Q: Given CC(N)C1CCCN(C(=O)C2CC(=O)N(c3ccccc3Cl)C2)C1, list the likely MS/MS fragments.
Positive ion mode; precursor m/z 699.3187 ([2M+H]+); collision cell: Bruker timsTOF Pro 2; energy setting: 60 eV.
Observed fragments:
S, over 30%: 112.113 140.027 194.118 211.145 350.164. W, up to 5%: 100.040 166.123 182.119 321.137.
